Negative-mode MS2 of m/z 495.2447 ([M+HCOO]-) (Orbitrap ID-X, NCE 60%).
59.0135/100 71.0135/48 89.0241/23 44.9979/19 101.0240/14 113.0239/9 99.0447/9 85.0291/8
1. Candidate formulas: C21H38O10 (0.0 ppm), C21H29F3N8 (-0.5 ppm), C31H31FN2 (-1.4 ppm), C22H34N4O6 (-3.0 ppm); 56 CHNOPSFCl formulas within 5 ppm
2. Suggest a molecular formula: C21H38O10
3. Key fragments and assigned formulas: 113.0239 C5H5O3-, 101.0240 C4H5O3-, 99.0447 C5H7O2-, 89.0241 C3H5O3-, 85.0291 C4H5O2-, 71.0135 C3H3O2-, 59.0135 C2H3O2-, 44.9979 CHO2-
4. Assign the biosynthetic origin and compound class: Terpenoids > Sesquiterpenoids
5. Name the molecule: Dictamnoside D
6. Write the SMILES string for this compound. C12C(OC3OC(CO)C(O)C(O)C3O)C(C(C)(C)O)CCC1(CO)C(O)CCC2(C)O
7. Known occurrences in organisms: Dictamnus dasycarpus
